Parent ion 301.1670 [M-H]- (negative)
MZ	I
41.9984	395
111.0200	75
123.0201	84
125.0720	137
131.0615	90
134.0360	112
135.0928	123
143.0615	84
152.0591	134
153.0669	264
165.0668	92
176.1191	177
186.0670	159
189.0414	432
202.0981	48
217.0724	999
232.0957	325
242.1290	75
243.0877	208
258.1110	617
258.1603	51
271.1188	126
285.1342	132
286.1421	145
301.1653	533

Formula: C16H22N4O2
Diagnostic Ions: 41.9984 = cyanate
Np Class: Alkaloids / Histidine alkaloids / Imidazole alkaloids
Name: Aurantiamine
Smiles: C=CC(C)(C)c1[nH]cnc1C=C1NC(=O)C(C(C)C)NC1=O
Main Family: Trichocomaceae
Instrument: Orbitrap ID-X
Collision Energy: NCE 45
